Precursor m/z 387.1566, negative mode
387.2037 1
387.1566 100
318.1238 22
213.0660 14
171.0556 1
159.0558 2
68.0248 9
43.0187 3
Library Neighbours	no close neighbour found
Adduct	[M-H]-
Formula	C21H20N6O2
Smiles	O=C(CCCc1nc(=O)c2ccccc2[nH]1)Nc1ccc(Cn2cncn2)cc1
Instrument	Orbitrap ID-X
Collision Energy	NCE 20
